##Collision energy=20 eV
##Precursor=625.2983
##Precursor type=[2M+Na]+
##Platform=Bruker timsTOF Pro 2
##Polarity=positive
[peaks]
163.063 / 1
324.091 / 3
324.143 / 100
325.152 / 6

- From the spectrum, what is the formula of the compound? C15H19N5O2
- Peak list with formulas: 324.143 C15H19N5NaO2+
- Assigned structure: CN(CCn1cnnc1)C(=O)c1ccnc(OC2CCC2)c1
